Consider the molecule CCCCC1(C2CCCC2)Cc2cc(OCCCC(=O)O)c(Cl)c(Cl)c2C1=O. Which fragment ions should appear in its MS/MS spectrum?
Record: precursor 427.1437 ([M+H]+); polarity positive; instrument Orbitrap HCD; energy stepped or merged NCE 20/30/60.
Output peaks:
273.0451 ... 999 [C13H15Cl2O2+] | 341.1074 ... 805 [C18H23Cl2O2+]
85.0647 ... 440 | 212.9875 ... 404 [C10H7Cl2O+]
69.0696 ... 381 [C5H9+] | 87.0439 ... 332 [C4H7O2+]
200.9872 ... 322 [C9H7Cl2O+] | 253.0184 ... 263 [C13H11Cl2O+]
55.0539 ... 248 [C4H7+] | 67.0540 ... 188 [C5H7+]
257.0498 ... 186 [C13H15Cl2O+] | 182.0132 ... 159 [C9H7ClO2+]
228.9825 ... 144 [C10H7Cl2O2+] | 224.9873 ... 120 [C11H7Cl2O+]
43.0177 ... 114 [C2H3O+] | 45.0333 ... 114 [C2H5O+]
81.0697 ... 106 [C6H9+] | 216.9823 ... 105 [C9H7Cl2O2+]
427.1442 ... 101 [C22H29Cl2O4+] | 166.0180 ... 99 [C9H7ClO+]
